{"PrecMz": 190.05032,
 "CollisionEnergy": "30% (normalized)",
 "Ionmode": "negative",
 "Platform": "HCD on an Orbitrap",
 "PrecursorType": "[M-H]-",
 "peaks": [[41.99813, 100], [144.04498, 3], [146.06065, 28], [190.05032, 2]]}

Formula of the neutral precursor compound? C10H9NO3. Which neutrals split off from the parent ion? CO2 (carbon dioxide) to 146.06065. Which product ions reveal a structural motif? 41.99813 = cyanate. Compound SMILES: c12ccccc1C(CC(=O)O)NC2=O.
